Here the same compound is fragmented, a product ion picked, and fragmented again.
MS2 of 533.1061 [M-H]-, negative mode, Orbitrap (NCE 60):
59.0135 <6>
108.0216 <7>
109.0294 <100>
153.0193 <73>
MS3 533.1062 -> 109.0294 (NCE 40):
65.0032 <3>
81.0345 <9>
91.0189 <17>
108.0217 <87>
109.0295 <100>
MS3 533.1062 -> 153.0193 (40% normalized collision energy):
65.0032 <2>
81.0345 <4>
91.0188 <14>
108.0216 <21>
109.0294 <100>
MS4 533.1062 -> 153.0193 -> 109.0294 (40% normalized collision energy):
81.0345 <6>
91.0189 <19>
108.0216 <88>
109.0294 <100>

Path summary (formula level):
C22H26ClO13- -(C16H21ClO11)-> C6H5O2-
C22H26ClO13- -(C15H21ClO9)-> C7H5O4- -(CO2)-> C6H5O2-
{"formula": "C22H27ClO13", "smiles": "O=C(OC1C2CC3OCC(O)(C1Cl)C2C(OC1OC(CO)C(O)C(O)C1O)O3)c1ccc(O)c(O)c1"}
